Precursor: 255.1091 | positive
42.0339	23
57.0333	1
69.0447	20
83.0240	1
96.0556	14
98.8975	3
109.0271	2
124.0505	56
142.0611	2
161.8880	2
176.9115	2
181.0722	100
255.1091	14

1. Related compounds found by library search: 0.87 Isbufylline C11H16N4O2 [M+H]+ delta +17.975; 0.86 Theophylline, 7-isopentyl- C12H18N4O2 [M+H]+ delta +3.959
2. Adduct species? [M+H]+
3. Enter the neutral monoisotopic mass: 254.1015
4. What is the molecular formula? C10H14N4O4
5. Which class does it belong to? Purines and purine derivatives
6. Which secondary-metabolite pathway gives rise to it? Alkaloids > Pseudoalkaloids
7. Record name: dyphylline
8. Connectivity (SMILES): Cn1c(=O)c2c(ncn2CC(O)CO)n(C)c1=O
9. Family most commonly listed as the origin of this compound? Rutaceae
10. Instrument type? Orbitrap ID-X, MSn scans merged into one pseudo-MS2
11. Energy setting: NCE 20/30/40/60 merged
